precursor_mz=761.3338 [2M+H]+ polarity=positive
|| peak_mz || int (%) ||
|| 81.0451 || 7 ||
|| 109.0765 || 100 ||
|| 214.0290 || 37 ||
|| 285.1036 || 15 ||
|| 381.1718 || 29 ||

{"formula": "C16H24N6O3S", "fragments": "109.0765 C6H9N2+; 81.0451 C4H5N2+", "smiles": "O=S1(=O)c2cc(C(=O)N(Cc3cnn(CC)c3)C(C)C)nn2CCN1C", "instrument": "Bruker timsTOF Pro 2", "collision_energy": "60 eV", "ccs": "261.0"}
